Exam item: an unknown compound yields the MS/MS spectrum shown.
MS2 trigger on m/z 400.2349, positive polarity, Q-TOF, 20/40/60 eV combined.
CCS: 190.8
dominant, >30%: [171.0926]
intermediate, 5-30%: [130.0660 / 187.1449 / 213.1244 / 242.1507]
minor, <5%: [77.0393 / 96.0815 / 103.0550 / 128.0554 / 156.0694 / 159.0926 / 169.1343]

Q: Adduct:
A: [M+H]+
Q: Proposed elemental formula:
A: C21H29N5O3
Q: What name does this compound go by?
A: 3-[(dimethylcarbamoyl)methyl]-3-hydroxy-N-[(3-methyl-1-phenyl-1H-pyrazol-4-yl)methyl]piperidine-1-carboxamide
Q: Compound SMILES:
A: C1CCN(C(=O)NCc2cn(-c3ccccc3)nc2C)CC1(O)CC(=O)N(C)C
